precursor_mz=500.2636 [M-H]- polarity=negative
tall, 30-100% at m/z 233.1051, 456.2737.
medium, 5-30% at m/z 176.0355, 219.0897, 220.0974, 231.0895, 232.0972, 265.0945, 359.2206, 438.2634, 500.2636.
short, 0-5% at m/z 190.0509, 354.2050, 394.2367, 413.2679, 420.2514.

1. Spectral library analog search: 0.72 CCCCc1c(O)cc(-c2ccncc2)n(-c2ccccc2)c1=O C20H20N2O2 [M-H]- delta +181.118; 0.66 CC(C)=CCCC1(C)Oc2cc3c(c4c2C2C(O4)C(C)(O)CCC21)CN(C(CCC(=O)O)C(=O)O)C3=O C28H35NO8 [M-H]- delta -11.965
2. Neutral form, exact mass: 501.2727
3. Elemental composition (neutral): C28H39NO7
4. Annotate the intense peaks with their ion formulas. 456.2737 C27H38NO5-; 438.2634 C27H36NO4-; 231.0895 C13H13NO3-; 220.0974 C12H14NO3-; 219.0897 C12H13NO3-
5. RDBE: 10
6. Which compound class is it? Amino acids, peptides, and analogues
7. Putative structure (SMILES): CC(C)C(C(=O)O)N1Cc2c(cc(O)c3c2OC2(C3)C(C)CCC3C(C)(C)C(O)C(O)CC32C)C1=O
8. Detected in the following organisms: Stachybotrys chartarum
9. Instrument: Orbitrap ID-X
10. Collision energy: 45% (normalized)
